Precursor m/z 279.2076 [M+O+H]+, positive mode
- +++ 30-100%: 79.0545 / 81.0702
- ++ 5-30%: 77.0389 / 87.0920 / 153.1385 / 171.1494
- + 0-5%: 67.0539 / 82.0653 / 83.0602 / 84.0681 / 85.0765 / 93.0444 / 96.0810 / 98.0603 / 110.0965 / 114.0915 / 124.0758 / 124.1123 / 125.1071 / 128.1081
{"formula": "C16H26N2O", "smiles": "COc1cc(CN2CCCCC2C(C)N)ccc1C", "instrument": "Bruker timsTOF Pro 2", "collision_energy": "60 eV", "ccs": "173.9"}
